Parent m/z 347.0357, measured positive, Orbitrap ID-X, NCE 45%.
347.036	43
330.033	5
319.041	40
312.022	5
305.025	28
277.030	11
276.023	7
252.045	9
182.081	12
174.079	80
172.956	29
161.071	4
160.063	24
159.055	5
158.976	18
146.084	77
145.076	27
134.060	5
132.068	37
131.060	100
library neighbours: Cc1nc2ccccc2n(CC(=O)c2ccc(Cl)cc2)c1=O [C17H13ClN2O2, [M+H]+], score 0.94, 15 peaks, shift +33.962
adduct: [M+H]+
neutral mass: 346.0276
formula: C17H12Cl2N2O2
precursor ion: C17H13Cl2N2O2+
rdbe: 12
smiles: C(Oc1nc2ccccc2nc1C)C(=O)c1ccc(Cl)c(Cl)c1
